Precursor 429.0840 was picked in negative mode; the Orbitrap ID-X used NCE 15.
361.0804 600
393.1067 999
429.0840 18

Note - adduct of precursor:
[M+Cl]-
What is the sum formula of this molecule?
C19H17F3N2O4
Fragmentation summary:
393.1067 C19H16F3N2O4-; 361.0804 C18H12F3N2O3-
Structure, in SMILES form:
COC(=O)N1CCc2ccc(F)cc2C1C(=O)Nc1cccc(OC(F)F)c1
